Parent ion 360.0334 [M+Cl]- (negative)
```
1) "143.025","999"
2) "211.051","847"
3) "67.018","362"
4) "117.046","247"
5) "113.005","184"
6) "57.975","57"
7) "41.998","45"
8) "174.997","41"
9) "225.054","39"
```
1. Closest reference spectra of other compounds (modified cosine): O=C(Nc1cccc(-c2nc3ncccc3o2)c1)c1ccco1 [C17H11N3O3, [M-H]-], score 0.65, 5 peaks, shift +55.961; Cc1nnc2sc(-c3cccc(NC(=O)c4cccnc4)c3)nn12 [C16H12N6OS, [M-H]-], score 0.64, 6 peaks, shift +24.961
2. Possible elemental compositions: C7H19Cl2FN5O2P (+0.8 ppm), C16H17Cl2NO2 (+1.1 ppm), C9H10F3N5O5 (+1.8 ppm), C15H11N5O2S (+2.0 ppm); 39 CHNOPSFCl formulas within 5 ppm
3. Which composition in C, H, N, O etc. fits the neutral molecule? C15H11N5O2S
4. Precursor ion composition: C15H11ClN5O2S-
5. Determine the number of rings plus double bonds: 13
6. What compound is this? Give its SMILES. Cc1nnc2sc(-c3ccc(NC(=O)c4ccco4)cc3)nn12
7. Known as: N-[4-(3-methyl[1,2,4]triazolo[3,4-b][1,3,4]thiadiazol-6-yl)phenyl]-2-furamide
8. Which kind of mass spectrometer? Orbitrap ID-X
9. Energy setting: NCE 60
